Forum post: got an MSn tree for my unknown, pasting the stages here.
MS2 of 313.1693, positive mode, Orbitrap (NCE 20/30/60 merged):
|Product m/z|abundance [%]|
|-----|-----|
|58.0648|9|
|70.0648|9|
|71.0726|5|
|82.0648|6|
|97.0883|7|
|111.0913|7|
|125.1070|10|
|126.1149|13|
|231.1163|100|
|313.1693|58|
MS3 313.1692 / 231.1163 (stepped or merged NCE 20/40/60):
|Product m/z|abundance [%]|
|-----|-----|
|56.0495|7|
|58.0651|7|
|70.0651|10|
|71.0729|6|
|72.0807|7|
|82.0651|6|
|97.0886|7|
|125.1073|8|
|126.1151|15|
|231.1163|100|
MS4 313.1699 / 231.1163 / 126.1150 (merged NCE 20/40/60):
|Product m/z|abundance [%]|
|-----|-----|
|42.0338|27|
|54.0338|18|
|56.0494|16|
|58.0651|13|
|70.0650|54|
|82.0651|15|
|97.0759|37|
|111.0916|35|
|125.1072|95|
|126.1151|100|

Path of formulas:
C14H25N4O2S+, minus C4H6N2 gives C10H19N2O2S+, minus C3H5O2S gives C7H14N2+
Adduct: [M+H]+
Formula: C14H24N4O2S
Smiles: Cc1cnn(CCN2CCCN(S(=O)(=O)C3CC3)CC2)c1
